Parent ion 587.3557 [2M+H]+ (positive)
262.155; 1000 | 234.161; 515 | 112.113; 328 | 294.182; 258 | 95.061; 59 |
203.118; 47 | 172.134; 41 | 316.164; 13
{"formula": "C15H23N3O3", "groups": "ester; amide; methoxy; pyrazole", "smiles": "[nH]1nc(CC(=O)N(C)C2(C(=O)OC)CCCCC2)cc1C", "instrument": "Bruker timsTOF Pro 2", "collision_energy": "stepped 20/40/60 eV", "ccs": "239.7"}
